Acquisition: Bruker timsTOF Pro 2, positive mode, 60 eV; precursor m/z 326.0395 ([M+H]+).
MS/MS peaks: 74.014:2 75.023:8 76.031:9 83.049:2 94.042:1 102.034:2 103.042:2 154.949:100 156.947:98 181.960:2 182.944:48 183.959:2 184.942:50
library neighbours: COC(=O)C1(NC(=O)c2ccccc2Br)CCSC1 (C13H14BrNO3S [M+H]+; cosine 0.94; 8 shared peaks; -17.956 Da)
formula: C14H16BrNO3
fragments: 182.944 C7H4BrO+; 154.949 C6H4Br+; 76.031 C6H4+; 75.023 C6H3+
smiles: O=C(c1ccccc1Br)N1CCOCC12CCOC2
